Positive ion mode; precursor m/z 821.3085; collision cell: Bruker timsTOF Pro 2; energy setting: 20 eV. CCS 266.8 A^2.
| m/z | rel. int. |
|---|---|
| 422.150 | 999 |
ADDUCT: [2M+Na]+
FORMULA: C21H22FN3O4
